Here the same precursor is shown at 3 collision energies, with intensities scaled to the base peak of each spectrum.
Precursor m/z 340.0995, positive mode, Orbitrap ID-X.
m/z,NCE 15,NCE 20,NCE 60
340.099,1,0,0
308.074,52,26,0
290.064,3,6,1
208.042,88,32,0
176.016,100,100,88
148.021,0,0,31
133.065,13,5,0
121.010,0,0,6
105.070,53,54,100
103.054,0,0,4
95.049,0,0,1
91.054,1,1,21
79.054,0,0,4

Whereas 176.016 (C9H6NOS+) is the most intense fragment under gentle conditions, 105.070 (C8H9+) prevails under harsh ones.
Adduct	[M+H]+
Formula	C19H17NO3S
Smiles	c1ccc2c(NC(=O)CCc3ccccc3)c(C(=O)OC)sc2c1
